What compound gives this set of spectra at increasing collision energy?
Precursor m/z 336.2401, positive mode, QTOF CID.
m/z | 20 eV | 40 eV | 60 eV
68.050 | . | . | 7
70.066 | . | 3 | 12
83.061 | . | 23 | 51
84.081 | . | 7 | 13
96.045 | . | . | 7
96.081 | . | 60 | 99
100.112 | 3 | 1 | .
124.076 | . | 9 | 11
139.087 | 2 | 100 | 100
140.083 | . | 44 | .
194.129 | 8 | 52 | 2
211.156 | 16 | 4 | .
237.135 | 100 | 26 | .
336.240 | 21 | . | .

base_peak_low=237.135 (C11H17N4O2+); base_peak_high=139.087 (C7H11N2O+)
{"adduct": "[M+H]+", "fragments": "237.135 C11H17N4O2+; 211.156 C10H19N4O+; 194.129 C10H16N3O+; 140.083 C6H10N3O+; 139.087 C7H11N2O+; 124.076 C7H10NO+; 96.081 C6H10N+; 84.081 C5H10N+", "formula": "C17H29N5O2", "smiles": "C1CCCCC1NC(=O)NC1CCN(CC(=O)NCCC#N)CC1", "name": "N-(2-cyanoethyl)-2-{4-[(cyclohexylcarbamoyl)amino]piperidin-1-yl}acetamide"}
